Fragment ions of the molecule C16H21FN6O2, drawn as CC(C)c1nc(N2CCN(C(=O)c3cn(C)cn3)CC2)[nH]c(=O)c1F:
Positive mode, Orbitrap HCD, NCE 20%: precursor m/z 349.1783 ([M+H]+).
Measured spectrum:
tall (>30%): 349.1779 | medium (5-30%): 127.0501	152.0817	109.0397 | short (<5%): 329.1717
